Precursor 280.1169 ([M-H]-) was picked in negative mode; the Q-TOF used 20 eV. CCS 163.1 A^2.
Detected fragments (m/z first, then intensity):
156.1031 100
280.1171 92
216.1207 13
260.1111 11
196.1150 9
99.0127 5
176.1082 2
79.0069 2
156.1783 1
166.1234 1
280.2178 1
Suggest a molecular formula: C12H18F3NO3
RDBE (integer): 3
Q: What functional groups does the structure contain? carboxylic acid; amide; trifluoromethyl
Connectivity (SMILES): C(=O)(O)C1(NC(=O)CCC(F)(F)F)CCC(C)CC1
What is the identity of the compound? 4-methyl-1-(4,4,4-trifluorobutanamido)cyclohexane-1-carboxylic acid
